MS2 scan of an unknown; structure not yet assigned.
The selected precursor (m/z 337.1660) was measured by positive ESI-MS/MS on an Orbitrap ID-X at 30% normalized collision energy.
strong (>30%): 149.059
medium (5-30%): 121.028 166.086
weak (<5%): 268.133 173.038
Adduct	[M+H]+
Precursor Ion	C19H21N4O2+
Fragments	166.086 C9H12NO2+; 149.059 C9H9O2+; 121.028 C7H5O2+
Formula	C19H20N4O2
Rdbe	12
Groups	amide; benzene ring
Smiles	CCOc1ccc(C(=O)NC(Cn2nccn2)c2ccccc2)cc1
